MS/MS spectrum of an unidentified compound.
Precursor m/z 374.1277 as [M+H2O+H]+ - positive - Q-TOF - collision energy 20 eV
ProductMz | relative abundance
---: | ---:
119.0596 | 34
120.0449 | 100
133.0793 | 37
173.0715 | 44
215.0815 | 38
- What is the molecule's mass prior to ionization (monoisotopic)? 355.1088
- PRECURSOR_FORMULA: C19H21ClN3O3+
- Can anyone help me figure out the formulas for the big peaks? 215.0815 C12H11N2O2+; 120.0449 C7H6NO+
- Formula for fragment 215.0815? C12H11N2O2+
- Which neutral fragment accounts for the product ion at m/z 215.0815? C7H10ClNO
- Top-ranked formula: C19H18ClN3O2
- Number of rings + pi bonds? 12
- What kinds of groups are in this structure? amide; methoxy; benzene ring; pyrazole; aryl chloride
- Compound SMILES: C(=O)(Nc1cccc(COC)c1)c1n[nH]c(-c2ccc(Cl)cc2)c1C
